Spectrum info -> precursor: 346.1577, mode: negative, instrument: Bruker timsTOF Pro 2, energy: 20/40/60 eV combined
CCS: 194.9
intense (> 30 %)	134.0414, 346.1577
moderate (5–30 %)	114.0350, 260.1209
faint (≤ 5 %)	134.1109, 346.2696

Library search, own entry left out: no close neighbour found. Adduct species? [M-H]-. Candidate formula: C18H22FN3O3. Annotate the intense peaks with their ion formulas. 260.1209 C14H15FN3O-, 134.0414 C8H5FN-, 114.0350 C8H4N-. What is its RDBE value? 9. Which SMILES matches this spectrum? CC(C)OC(=O)N1CCC(NC(=O)c2cc3c(F)cccc3[nH]2)CC1.
